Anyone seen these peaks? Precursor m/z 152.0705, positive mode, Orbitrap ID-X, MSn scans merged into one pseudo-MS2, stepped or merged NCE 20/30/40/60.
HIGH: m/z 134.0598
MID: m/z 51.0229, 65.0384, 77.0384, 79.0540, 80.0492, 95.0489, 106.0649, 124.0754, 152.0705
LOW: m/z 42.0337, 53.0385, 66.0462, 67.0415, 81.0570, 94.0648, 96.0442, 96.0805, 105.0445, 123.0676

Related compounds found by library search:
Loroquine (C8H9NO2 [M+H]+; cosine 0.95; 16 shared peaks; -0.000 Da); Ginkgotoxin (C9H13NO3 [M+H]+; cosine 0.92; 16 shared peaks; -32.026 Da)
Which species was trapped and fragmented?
[M+H-H2O]+
Candidate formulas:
C8H11NO3 (-0.6 ppm), C6H13F2NS (+0.7 ppm)
What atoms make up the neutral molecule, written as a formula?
C8H11NO3
What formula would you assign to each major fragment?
134.0598 C8H8NO+; 124.0754 C7H10NO+; 106.0649 C7H8N+; 96.0805 C6H10N+; 94.0648 C6H8N+; 81.0570 C5H7N+; 80.0492 C5H6N+
Neutral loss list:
H2O (water) to 134.0598, CO (carbon monoxide) to 124.0754
Total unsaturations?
4
Predicted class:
Pyridoxines
Biosynthetic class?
Alkaloids / Nicotinic acid alkaloids / Pyridine alkaloids
Annotated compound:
pyridoxine
Elucidated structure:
c1nc(C)c(O)c(CO)c1CO
